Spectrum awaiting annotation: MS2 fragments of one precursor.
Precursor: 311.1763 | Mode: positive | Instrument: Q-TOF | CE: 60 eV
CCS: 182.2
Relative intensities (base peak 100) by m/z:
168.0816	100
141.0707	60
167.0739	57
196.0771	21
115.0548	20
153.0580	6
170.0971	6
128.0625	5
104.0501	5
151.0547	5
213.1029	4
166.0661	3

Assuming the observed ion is [M+H]+, M is 311.1763 - 1.0073 = 310.1690 Da.
10 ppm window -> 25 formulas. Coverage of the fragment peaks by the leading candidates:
C10H24FN6O2P +2.5 ppm, 70%
C19H22N2O2 +2.9 ppm, 100%
C9H20F2N8O2 +4.2 ppm, 70%
Going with C19H22N2O2 here - most fragments fit it, +2.9 ppm off, RDBE 10.
How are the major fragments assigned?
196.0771 C13H10NO+, loss of C6H13NO
170.0971 C12H12N+, loss of C7H11NO2
168.0816 C12H10N+, loss of C7H13NO2
167.0739 C12H9N+, loss of C7H14NO2
153.0580 C11H7N+, loss of C8H16NO2
151.0547 C12H7+, loss of C7H16N2O2
104.0501 C7H6N+, loss of C12H17NO2
Parts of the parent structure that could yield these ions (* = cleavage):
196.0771 *C(=O)c1ccc(-c2ccccc2)nc1C
170.0971 *c1ccc(-c2ccccc2)nc1C
168.0816 *c1ccc(-c2ccccc2)nc1C
167.0739 *c1ccc(-c2ccccc2)nc1C
Final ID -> Cc1nc(-c2ccccc2)ccc1C(=O)NC1(CO)CCCC1 | C19H22N2O2
Caveat: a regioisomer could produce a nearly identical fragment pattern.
